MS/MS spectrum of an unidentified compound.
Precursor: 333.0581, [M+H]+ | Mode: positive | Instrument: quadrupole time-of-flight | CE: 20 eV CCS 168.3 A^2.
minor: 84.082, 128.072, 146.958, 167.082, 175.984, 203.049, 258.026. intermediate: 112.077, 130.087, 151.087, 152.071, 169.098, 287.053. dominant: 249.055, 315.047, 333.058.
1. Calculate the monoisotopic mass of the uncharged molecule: 332.0501
2. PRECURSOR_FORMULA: C12H17N2O5S2+
3. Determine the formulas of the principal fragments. 315.047 C12H15N2O4S2+; 249.055 C8H13N2O5S+; 152.071 C8H10NO2+
4. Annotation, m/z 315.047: C12H15N2O4S2+
5. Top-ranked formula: C12H16N2O5S2
6. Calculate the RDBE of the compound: 6
7. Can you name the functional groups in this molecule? carboxylic acid, amide, sulfonamide, piperidine, thiophene
8. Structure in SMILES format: O=C(O)C1CCCN(C(=O)CNS(=O)(=O)c2cccs2)C1
